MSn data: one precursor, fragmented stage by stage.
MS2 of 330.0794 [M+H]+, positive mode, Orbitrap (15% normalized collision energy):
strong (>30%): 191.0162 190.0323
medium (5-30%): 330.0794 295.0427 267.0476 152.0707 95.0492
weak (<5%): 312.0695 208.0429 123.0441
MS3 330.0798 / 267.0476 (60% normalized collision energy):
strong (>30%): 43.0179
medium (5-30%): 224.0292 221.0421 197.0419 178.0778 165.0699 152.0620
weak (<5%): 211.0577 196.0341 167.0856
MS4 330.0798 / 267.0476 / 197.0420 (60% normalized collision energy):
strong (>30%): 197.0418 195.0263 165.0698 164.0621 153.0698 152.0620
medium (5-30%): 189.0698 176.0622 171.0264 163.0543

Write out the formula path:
C17H16NO4S+, minus CH5NO2 gives C16H11O2S+
1. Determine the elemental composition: C17H15NO4S
2. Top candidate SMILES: c1cc(C)oc1CC(=O)NCc1c(C(=O)O)sc2ccccc12
